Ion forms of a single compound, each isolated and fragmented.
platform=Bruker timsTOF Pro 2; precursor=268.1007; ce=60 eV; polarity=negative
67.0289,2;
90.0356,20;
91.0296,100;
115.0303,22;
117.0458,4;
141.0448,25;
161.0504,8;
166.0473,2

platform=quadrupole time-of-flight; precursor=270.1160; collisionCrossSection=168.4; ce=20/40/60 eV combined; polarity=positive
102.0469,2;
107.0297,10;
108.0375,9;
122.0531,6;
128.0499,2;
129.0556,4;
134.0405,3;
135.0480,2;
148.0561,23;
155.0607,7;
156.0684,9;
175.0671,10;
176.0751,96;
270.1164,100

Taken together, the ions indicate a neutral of 269.1080 from 268.1007 as [M-H]-, 269.1087 from 270.1160 as [M+H]+.
Q: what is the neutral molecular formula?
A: C14H12FN5
Q: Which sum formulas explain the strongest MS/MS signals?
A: from the [M-H]- precursor, 161.0504 C9H6FN2-; 141.0448 C9H5N2-; 91.0296 C5H3N2-
Q: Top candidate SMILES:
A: N(Cc1ccc(-n2ccnc2)c(F)c1)c1cnccn1
